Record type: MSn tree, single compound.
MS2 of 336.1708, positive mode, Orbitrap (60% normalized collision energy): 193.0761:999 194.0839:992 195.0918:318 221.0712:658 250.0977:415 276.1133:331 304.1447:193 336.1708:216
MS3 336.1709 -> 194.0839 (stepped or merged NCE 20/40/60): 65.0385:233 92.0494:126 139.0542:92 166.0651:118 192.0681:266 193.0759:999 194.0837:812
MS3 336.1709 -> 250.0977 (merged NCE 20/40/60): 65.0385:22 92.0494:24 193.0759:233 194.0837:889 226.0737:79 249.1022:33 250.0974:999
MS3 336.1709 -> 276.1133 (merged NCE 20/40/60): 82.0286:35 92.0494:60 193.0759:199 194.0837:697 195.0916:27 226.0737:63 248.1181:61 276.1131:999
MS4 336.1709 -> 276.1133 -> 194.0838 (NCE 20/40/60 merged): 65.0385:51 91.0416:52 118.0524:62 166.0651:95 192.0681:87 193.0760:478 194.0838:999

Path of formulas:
C20H22N3O2+ -(C7H12NO2)-> C13H10N2+
C20H22N3O2+ -(C5H10O)-> C15H12N3O+
C20H22N3O2+ -(C3H8O)-> C17H14N3O+ -(C4H4NO)-> C13H10N2+
1. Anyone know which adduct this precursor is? [M+H]+
2. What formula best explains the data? C20H21N3O2
3. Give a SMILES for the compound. COC1CCCN(C(=O)c2ccc(-n3cnc4ccccc43)cc2)C1
4. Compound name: 1-[4-(3-methoxypiperidine-1-carbonyl)phenyl]-1H-1,3-benzodiazole
